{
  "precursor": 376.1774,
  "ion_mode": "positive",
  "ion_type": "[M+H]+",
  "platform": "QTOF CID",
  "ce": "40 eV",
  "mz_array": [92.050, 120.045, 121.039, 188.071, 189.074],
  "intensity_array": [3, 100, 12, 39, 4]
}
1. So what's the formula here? C21H21N5O2
2. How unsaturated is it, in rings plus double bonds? 14
3. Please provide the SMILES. CCc1n[nH]c(-c2ccccc2NC(=O)c2ccc(NC(=O)C3CC3)cc2)n1
